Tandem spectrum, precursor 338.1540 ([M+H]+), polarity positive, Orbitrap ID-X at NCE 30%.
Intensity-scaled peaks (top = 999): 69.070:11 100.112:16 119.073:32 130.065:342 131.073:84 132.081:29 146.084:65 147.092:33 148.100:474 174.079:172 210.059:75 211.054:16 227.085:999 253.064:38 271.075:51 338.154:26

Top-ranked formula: C16H23N3O3S. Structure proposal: C1CCC1CNC(=O)N1CCc2c(cccc2NS(C)(=O)=O)C1.
